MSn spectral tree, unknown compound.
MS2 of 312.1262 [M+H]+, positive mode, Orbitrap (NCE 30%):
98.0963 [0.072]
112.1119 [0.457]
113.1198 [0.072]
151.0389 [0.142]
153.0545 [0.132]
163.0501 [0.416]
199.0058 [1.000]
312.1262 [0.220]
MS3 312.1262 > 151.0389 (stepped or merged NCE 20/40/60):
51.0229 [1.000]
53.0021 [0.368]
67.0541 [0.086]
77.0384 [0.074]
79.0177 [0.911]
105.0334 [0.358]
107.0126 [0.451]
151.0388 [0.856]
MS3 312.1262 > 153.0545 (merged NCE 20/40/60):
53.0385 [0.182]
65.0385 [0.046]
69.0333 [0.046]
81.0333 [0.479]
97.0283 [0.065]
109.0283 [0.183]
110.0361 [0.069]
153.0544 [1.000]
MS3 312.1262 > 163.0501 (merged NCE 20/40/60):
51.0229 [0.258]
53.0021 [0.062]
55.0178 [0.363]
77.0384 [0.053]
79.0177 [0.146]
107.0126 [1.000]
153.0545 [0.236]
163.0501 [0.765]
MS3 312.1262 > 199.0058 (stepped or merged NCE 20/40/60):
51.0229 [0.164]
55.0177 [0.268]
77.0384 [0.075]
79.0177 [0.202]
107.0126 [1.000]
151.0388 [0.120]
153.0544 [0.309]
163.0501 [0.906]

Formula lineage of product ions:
C15H22NO4S+ -(C7H15N)-> C8H7O4S+
FORMULA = C15H21NO4S
SMILES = CC1CC(C)CN(S(=O)(=O)c2ccc3c(c2)OCCO3)C1
